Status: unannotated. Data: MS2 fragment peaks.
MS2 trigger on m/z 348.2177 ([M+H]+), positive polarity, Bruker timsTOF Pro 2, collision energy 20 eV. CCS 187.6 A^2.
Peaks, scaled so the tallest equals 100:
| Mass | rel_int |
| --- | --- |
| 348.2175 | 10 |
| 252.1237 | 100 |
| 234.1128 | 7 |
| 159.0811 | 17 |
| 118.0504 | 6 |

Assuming [M+H]+, subtracting the adduct gives 348.2177 - 1.0073 = 347.2104 Da for the neutral.
Formula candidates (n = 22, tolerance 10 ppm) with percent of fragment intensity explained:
C13H29N7O2S +0.2 ppm, 82%
C20H29NO4 +2.2 ppm, 100%
C18H31F2NOS +2.8 ppm, 82%
C15H30ClN5O2 +4.7 ppm, 82%
Fragment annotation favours C20H29NO4, with a +2.2 ppm error and RDBE of 7.
Interpreting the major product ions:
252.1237 C13H18NO4+, loss of C7H12
234.1128 C13H16NO3+, loss of C7H14O
159.0811 C11H11O+, loss of C9H19NO3
118.0504 C4H8NO3+, loss of C16H22O
Bond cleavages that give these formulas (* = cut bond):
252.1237 *OCC(=O)N1CC(O)CC1c1cccc(OC)c1
234.1128 *CC(=O)N1CC(O)CC1c1cccc(OC)c1
Candidate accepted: COc1cccc(C2CC(O)CN2C(=O)COC2CCC(C)CC2)c1, C20H29NO4.
